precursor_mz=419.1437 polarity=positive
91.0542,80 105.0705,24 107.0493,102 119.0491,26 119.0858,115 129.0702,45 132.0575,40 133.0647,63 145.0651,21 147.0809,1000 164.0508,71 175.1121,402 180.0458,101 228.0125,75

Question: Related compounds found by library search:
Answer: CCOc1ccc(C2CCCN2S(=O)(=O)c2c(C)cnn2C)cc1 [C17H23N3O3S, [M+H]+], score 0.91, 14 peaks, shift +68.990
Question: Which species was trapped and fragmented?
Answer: [M+H]+
Question: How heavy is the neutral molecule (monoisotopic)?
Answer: 418.1363
Question: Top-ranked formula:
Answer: C21H23FN2O4S
Question: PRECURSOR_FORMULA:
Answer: C21H24FN2O4S+
Question: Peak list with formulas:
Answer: 228.0125 C9H7FNO3S+, 175.1121 C12H15O+, 164.0508 C9H7FNO+, 147.0809 C10H11O+, 133.0647 C9H9O+, 119.0858 C9H11+, 107.0493 C7H7O+, 91.0542 C7H7+
Question: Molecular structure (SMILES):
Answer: CCOc1ccc(C2CCCN2S(=O)(=O)c2cc3c(cc2F)NC(=O)CC3)cc1
Question: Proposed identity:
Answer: 6-{[2-(4-ethoxyphenyl)pyrrolidin-1-yl]sulfonyl}-7-fluoro-1,2,3,4-tetrahydroquinolin-2-one
Question: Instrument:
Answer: Bruker timsTOF Pro 2
Question: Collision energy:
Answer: 40 eV
Question: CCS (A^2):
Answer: 188.8
